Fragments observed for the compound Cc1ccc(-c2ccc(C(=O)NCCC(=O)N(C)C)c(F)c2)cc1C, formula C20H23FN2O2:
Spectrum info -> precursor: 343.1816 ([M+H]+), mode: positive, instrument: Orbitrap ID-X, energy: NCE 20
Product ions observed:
intense [>30%] at m/z 227.0869, 298.1238.
moderate [5-30%] at m/z 100.0756.
faint [<5%] at m/z 46.0651, 256.1129, 343.1816.
